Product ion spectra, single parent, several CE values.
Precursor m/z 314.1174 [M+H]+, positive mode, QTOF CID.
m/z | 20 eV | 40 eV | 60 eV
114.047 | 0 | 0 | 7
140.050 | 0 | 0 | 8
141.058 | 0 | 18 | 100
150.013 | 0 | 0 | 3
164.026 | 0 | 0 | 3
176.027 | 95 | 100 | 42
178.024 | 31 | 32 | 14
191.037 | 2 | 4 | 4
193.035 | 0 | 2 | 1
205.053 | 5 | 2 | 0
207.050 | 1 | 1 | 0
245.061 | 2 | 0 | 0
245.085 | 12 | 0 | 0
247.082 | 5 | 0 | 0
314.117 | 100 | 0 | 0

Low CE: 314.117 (C16H17ClN5+) most intense. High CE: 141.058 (C10H7N+) most intense.
Fragments: 245.085 C14H14ClN2+, 176.027 C10H7ClN+, 141.058 C10H7N+
Formula: C16H16ClN5
Smiles: Clc1ccc(CN2CCC(n3ccnn3)C2)c2ncccc12
